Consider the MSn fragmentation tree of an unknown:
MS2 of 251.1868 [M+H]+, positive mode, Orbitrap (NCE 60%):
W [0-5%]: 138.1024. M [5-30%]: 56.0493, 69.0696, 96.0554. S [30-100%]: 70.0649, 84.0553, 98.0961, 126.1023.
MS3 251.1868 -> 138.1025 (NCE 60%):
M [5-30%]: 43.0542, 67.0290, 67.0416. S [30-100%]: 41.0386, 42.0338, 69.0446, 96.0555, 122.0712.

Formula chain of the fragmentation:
C13H23N4O+ -(C6H11NO)-> C7H12N3+
1. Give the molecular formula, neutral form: C13H22N4O
2. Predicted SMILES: CC(C)c1cc(NC(=O)C2(C)CCCNC2)n[nH]1
